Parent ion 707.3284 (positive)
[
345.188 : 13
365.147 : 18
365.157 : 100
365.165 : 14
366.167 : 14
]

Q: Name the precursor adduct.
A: [2M+Na]+
Q: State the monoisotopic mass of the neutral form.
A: 342.1692
Q: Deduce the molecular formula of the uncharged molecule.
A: C18H22N4O3
Q: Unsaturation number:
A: 10
Q: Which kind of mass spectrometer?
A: Bruker timsTOF Pro 2
Q: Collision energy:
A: 60 eV
Q: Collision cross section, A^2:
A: 241.6
